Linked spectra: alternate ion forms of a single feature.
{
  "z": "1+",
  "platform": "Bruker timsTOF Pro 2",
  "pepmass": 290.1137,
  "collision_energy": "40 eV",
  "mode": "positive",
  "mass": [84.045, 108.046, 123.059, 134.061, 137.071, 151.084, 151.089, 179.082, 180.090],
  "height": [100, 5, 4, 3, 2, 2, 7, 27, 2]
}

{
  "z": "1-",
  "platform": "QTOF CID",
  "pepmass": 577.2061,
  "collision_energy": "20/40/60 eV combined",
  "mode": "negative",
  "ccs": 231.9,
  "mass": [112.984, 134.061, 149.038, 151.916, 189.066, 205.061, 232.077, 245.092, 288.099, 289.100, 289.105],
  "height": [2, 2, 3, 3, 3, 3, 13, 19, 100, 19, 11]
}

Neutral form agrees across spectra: 289.1064 from 290.1137 as [M+H]+, 289.1067 from 577.2061 as [2M-H]-.
What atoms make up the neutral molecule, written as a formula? C14H15N3O4. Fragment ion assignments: from the [2M-H]- precursor, 288.099 C14H14N3O4-, 245.092 C13H13N2O3-, 189.066 C10H9N2O2-. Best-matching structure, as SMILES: CC1Oc2ccc(NC(=O)C3CCC(=O)N3)cc2NC1=O.
